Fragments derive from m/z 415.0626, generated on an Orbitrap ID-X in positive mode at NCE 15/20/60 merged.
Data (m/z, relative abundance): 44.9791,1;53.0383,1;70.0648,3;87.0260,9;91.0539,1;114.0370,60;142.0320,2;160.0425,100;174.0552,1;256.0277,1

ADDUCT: [M+H]+
NEUTRAL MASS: 414.0555
PRECURSOR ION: C16H19N2O7S2+
FRAGMENTS: 160.0425 C6H10NO2S+; 114.0370 C5H8NS+; 87.0260 C4H7S+
FORMULA: C16H18N2O7S2
SMILES: CC1(C)SC2C(NC(=O)C(c3ccccc3)S(=O)(=O)O)C(=O)N2C1C(=O)O
NAME: Sulbenicillin
